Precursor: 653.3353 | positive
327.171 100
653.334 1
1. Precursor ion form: [2M+H]+
2. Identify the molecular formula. C19H22N2O3
3. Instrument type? Bruker timsTOF Pro 2
4. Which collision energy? 20 eV
5. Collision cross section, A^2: 249.9
